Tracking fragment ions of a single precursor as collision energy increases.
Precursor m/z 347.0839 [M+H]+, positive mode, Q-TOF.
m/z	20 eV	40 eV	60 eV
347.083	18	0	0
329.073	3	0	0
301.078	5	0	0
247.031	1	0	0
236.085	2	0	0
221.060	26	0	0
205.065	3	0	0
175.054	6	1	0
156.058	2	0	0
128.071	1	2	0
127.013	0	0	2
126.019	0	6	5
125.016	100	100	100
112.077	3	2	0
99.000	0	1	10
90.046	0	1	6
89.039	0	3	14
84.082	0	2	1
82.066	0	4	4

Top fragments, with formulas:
221.060 C7H13N2O4S+, 89.039 C7H5+
Best-fit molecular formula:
C14H19ClN2O4S
Molecular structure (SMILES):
CN(Cc1cccc(Cl)c1)S(=O)(=O)N1CCC(C(=O)O)CC1
